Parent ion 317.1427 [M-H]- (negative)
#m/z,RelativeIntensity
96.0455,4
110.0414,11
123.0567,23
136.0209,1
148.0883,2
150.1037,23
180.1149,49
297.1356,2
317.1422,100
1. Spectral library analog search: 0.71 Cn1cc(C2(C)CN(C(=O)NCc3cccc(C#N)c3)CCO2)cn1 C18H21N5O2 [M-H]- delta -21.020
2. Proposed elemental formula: C16H19FN4O2
3. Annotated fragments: 150.1037 C8H12N3-, 123.0567 C6H7N2O-, 110.0414 C6H5FN-, 96.0455 C5H6NO-
4. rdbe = 9
5. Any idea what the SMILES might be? Cn1cc(C2(C)CN(C(=O)Nc3ccccc3F)CCO2)cn1
6. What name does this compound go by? N-(2-fluorophenyl)-2-methyl-2-(1-methyl-1H-pyrazol-4-yl)morpholine-4-carboxamide
7. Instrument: Bruker timsTOF Pro 2
8. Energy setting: 20 eV
9. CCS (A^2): 173.3
